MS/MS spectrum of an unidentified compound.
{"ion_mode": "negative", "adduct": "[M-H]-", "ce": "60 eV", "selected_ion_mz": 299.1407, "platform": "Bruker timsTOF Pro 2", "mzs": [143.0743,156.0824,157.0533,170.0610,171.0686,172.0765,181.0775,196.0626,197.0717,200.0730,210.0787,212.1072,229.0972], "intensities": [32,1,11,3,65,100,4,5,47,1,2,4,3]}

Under [M-H]-, neutral M equals 299.1407 + 1.0073 = 300.1480 Da.
Candidates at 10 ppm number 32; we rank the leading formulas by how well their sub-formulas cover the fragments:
C17H20N2O3 +1.9 ppm, 100%
C10H17FN8O2 +7.1 ppm, 98%
C11H21N6O2P +5.4 ppm, 96%
C15H17FN6 -6.3 ppm, 94%
On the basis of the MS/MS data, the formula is C17H20N2O3 (+1.9 ppm; 9 rings and double bonds).
Identify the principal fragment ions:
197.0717 C12H9N2O-, loss of C5H10O2
172.0765 C11H10NO-, loss of C6H9NO2
171.0686 C11H9NO-, loss of C6H10NO2
157.0533 C10H7NO-, loss of C7H12NO2
143.0743 C10H9N-, loss of C7H10NO3
Candidate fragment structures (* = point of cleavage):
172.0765 *c1cnc2c(C)cc(C)cc2c1O
171.0686 *c1cnc2c(C)cc(C)cc2c1O
So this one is 4-hydroxy-N,6,8-trimethyl-N-(oxolan-3-yl)quinoline-3-carboxamide, C17H20N2O3, with SMILES Cc1cc(C)c2ncc(C(=O)N(C)C3CCOC3)c(O)c2c1.
